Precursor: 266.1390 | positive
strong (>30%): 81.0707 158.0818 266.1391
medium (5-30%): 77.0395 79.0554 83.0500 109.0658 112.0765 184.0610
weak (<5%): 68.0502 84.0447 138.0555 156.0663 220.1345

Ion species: [M+H]+. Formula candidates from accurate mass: C14H19NO4 (+1.2 ppm), C7H16F5N5 (-3.3 ppm), C15H20FNS (+6.3 ppm); 12 CHNOPSFCl formulas within 10 ppm. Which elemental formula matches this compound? C14H19NO4. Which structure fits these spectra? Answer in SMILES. O=C(C1CC2CC2C1)N1CC2CCOC2(C(=O)O)C1. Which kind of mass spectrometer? Bruker timsTOF Pro 2. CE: 20/40/60 eV combined. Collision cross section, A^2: 160.6.
